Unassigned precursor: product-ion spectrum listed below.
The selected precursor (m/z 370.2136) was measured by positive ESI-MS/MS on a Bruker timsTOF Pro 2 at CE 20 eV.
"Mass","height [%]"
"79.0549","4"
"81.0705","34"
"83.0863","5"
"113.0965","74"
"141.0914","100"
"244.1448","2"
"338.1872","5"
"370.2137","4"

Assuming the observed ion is [M+H]+, M is 370.2136 - 1.0073 = 369.2063 Da.
Mass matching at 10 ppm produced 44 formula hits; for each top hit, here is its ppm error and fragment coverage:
C14H27N9OS +1.1 ppm, 100%
C19H32NO4P -1.5 ppm, 100%
C21H27N3O3 +2.9 ppm, 100%
Tied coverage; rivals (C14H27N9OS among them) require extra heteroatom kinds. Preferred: C21H27N3O3, +2.9 ppm, RDBE 10.
Fragment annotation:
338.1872 C20H24N3O2+, loss of methanol (CH4O)
141.0914 C8H13O2+, loss of C13H15N3O
113.0965 C7H13O+, loss of C14H15N3O2
83.0863 C6H11+, loss of C15H17N3O3
81.0705 C6H9+, loss of C15H19N3O3
79.0549 C6H7+, loss of C15H21N3O3
Bond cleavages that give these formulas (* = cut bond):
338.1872 *CCC1(C(=O)N2CCN(C(=O)c3cc4ccccc4[nH]3)CC2)CCC1
141.0914 *C(=O)C1(CCOC)CCC1
113.0965 *C1(CCOC)CCC1
83.0863 *CCC1(*)CCC1
Thus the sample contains 2-{4-[1-(2-methoxyethyl)cyclobutanecarbonyl]piperazine-1-carbonyl}-1H-indole (C21H27N3O3), drawn as COCCC1(C(=O)N2CCN(C(=O)c3cc4ccccc4[nH]3)CC2)CCC1.
